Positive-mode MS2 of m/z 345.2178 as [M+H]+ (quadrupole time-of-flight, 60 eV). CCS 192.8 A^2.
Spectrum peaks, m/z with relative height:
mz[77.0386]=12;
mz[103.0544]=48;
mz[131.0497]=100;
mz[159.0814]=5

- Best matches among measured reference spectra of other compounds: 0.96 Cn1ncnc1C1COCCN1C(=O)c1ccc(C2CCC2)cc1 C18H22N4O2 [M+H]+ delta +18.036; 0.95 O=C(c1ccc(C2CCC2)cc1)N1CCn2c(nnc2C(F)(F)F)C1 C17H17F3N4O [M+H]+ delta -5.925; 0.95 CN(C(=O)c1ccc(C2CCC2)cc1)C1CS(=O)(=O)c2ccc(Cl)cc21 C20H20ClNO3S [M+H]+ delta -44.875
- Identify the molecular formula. C20H28N2O3
- Diagnostic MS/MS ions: 77.0386 = phenyl
- Give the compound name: ethyl N-[1-(4-cyclobutylbenzoyl)piperidin-4-yl]-N-methylcarbamate
- Can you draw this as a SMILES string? CCOC(=O)N(C)C1CCN(C(=O)c2ccc(C3CCC3)cc2)CC1
